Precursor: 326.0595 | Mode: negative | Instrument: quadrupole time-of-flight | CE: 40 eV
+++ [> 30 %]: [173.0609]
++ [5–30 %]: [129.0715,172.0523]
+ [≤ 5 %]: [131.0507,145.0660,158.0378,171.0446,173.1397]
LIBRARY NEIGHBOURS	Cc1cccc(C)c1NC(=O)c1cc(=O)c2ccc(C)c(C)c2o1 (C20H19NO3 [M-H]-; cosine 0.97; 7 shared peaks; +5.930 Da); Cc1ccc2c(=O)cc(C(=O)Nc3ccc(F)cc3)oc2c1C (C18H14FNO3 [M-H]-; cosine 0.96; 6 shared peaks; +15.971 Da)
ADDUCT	[M-H]-
CANDIDATE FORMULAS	C18H14ClNO3 (+1.7 ppm), C11H16F2NO6P (-4.8 ppm), C11H19ClFN3OS2 (+7.8 ppm); 79 CHNOPSFCl formulas within 10 ppm
FORMULA	C18H14ClNO3
FRAGMENTS	173.0609 C11H9O2-, 129.0715 C10H9-
SMILES	Cc1ccc2c(=O)cc(C(=O)Nc3ccc(Cl)cc3)oc2c1C
